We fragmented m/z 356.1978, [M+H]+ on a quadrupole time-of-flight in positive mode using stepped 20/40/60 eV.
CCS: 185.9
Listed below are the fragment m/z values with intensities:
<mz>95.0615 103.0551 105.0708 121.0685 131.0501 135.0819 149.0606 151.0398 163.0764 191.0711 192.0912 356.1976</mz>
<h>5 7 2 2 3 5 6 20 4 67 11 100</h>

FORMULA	C20H25N3O3
SMILES	O(C)c1cc(OC2CC2)ccc1C(=O)N1CCC(Cc2cnn(C)c2)C1
